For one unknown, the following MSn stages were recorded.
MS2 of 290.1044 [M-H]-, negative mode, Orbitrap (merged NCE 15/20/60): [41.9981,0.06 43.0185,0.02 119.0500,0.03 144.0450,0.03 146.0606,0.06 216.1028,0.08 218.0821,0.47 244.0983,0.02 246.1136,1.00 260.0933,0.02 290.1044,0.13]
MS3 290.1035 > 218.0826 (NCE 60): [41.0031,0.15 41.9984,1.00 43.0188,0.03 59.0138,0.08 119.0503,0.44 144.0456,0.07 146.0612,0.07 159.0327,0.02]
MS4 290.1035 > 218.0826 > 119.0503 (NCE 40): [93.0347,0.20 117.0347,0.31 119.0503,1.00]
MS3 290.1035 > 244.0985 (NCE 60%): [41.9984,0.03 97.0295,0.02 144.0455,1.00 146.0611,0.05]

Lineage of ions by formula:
C15H16NO5- -(C3H4O2)-> C12H12NO3- -(C4H5NO2)-> C8H7O-
C15H16NO5- -(CH2O2)-> C14H14NO3-
1. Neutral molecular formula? C15H17NO5
2. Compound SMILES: C1Cc2cc(C(NC(=O)C3CCCO3)C(=O)O)ccc2O1
